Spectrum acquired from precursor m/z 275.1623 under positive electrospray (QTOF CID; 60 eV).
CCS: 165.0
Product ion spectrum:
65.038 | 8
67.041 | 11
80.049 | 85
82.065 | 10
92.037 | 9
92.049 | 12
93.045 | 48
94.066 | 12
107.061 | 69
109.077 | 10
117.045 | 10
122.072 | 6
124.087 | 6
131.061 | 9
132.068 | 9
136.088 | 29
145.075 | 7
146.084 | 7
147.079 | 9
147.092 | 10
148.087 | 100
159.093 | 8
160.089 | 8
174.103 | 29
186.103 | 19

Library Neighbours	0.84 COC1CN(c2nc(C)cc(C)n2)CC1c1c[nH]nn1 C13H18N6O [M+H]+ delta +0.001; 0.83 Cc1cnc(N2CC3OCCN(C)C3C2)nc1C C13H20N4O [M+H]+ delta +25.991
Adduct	[M+H]+
Candidate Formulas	C12H22F4O2 (-2.1 ppm), C13H18N6O (+3.0 ppm), C13H26N2S2 (+4.7 ppm), C18H20F2 (+6.3 ppm), C8H18F4N6 (+7.7 ppm); 14 CHNOPSFCl formulas within 10 ppm
Formula	C13H18N6O
Groups	methoxy, pyrrolidine, pyrimidine
Smiles	COC1CN(c2ncc(C)c(C)n2)CC1c1c[nH]nn1
